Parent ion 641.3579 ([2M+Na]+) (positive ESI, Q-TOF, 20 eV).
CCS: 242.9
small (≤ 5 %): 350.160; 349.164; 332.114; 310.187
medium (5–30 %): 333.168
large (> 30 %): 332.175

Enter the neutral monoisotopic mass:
309.1841
Suggest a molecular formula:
C19H23N3O
